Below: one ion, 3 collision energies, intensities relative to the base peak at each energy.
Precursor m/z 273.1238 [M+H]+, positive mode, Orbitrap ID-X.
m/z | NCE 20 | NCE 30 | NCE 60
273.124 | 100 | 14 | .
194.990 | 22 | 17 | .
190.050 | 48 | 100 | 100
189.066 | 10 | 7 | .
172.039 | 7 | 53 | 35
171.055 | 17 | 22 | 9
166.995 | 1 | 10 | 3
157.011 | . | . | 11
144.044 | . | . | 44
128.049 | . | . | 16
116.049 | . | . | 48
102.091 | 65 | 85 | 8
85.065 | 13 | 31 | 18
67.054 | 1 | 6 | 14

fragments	189.066 C10H9N2O2+, 172.039 C10H6NO2+, 171.055 C10H7N2O+, 144.044 C9H6NO+, 128.049 C9H6N+, 116.049 C8H6N+, 102.091 C5H12NO+, 85.065 C5H9O+
formula	C15H16N2O3
smiles	O=C(NCC1CCCO1)c1c[nH]c2ccccc2c1=O
